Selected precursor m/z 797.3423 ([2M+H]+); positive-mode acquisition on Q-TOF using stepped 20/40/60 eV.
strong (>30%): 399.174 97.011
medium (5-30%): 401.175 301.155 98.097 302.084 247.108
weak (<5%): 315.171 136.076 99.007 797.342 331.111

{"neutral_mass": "398.1664", "formula": "C22H26N2O3S", "fragments": "301.155 C17H21N2O3+, 98.097 C6H12N+, 97.011 C5H5S+", "smiles": "COc1ccc(N(Cc2cccs2)C(=O)C2CC(=O)N(C3CCCC3)C2)cc1"}
